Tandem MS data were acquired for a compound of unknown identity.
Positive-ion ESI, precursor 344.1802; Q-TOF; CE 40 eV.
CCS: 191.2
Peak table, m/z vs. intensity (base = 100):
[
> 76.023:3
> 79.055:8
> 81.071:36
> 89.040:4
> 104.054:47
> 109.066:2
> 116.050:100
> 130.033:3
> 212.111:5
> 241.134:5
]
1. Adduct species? [M+H]+
2. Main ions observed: 241.134 C15H17N2O+; 116.050 C8H6N+; 104.054 C4H10NS+; 81.071 C6H9+; 79.055 C6H7+
3. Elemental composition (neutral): C19H25N3OS
4. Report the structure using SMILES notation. N#Cc1ccc(CNC2CCC(C(=O)N3CCSCC3)CC2)cc1
